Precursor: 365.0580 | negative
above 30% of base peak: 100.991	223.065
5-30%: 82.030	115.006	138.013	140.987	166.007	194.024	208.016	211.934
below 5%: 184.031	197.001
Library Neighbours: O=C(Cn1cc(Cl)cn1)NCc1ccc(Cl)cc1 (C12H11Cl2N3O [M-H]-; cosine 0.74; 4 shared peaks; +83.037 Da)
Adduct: [M-H]-
Neutral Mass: 366.0650
Candidate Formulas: C16H16Cl2N4O2 (+0.7 ppm), C12H16F5O5P (-0.8 ppm), C12H17ClFN4O4P (-2.0 ppm), C8H12F5N6O3P (+6.6 ppm), C9H21Cl2N4O5P (+7.1 ppm); 162 CHNOPSFCl formulas within 10 ppm
Formula: C16H16Cl2N4O2
Smiles: O=C(Cn1cc(Cl)cn1)N1CCN(Cc2ccc(Cl)cc2)C(=O)C1
Instrument: Bruker timsTOF Pro 2
Collision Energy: 40 eV
Ccs: 185.4
